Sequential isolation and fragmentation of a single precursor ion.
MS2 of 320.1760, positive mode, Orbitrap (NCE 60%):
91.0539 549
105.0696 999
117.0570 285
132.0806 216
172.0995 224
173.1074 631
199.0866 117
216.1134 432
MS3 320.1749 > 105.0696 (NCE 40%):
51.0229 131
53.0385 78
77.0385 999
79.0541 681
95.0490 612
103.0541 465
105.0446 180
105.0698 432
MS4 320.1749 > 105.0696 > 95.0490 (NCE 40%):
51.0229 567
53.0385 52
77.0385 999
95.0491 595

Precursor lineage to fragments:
C20H22N3O+ -(C12H13N3O)-> C8H9+
ADDUCT	[M+H]+
FORMULA	C20H21N3O
SMILES	Cc1cc(C)n(-c2ccc(C(=O)NC(C)c3ccccc3)cc2)n1
